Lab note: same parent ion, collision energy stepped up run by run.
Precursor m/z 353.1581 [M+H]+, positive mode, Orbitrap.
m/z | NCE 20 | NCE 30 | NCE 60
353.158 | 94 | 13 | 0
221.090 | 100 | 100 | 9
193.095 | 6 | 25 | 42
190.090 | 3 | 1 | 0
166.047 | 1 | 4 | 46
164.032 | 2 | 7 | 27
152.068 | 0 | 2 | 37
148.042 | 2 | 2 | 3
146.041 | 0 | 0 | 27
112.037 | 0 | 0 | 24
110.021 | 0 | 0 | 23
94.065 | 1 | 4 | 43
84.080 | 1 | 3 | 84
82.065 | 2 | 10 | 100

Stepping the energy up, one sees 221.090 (C9H12F3N2O+) lose its lead to 82.065 (C5H8N+).
{"fragments": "221.090 C9H12F3N2O+, 193.095 C8H12F3N2+, 166.047 C6H7F3NO+, 164.032 C6H5F3NO+, 152.068 C6H9F3N+, 146.041 C6H6F2NO+, 112.037 C3H5F3N+, 110.021 C3H3F3N+", "formula": "C17H19F3N4O", "smiles": "Cc1nc2ccccc2n1C1CN(C2CCN(CC(F)(F)F)C2=O)C1"}
